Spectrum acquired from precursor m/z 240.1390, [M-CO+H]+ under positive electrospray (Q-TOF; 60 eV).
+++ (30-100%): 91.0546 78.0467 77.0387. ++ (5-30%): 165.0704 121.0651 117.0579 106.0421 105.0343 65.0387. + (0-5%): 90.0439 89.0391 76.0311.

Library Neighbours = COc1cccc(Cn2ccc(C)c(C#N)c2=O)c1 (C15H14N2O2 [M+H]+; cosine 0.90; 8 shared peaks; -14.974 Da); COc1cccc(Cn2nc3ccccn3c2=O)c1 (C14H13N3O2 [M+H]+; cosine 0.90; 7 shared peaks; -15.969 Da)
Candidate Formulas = C17H17NO2 (+2.7 ppm), C7H15F2N7O2 (+4.2 ppm), C12H18ClN5 (+5.9 ppm); 16 CHNOPSFCl formulas within 10 ppm
Formula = C17H17NO2
Groups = amide; methoxy; benzene ring
Smiles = COc1cccc(CNC(=O)C2Cc3ccccc32)c1
